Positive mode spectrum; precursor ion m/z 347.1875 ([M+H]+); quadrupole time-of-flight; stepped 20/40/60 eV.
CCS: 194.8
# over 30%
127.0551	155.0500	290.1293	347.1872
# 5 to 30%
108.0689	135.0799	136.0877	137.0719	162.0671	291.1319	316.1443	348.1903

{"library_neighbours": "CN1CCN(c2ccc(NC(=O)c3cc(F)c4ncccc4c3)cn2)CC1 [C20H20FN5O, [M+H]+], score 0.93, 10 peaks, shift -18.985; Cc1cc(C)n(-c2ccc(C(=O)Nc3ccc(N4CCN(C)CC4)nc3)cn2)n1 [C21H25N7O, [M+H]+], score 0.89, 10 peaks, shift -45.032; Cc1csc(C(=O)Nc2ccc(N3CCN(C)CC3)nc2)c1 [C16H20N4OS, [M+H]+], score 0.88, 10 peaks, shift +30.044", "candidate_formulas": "C18H23FN4O2 (-0.8 ppm), C21H22N4O (+2.5 ppm), C11H20F2N10O (+3.6 ppm), C10H28ClFN8S (-8.1 ppm), C14H27N4O4P (+9.3 ppm); 43 CHNOPSFCl formulas within 10 ppm", "formula": "C21H22N4O", "fragments": "316.1443 C20H18N3O+; 290.1293 C18H16N3O+; 162.0671 C8H8N3O+; 155.0500 C11H7O+; 136.0877 C7H10N3+; 127.0551 C10H7+; 108.0689 C6H8N2+", "smiles": "CN1CCN(c2ccc(NC(=O)c3cccc4ccccc34)cn2)CC1"}
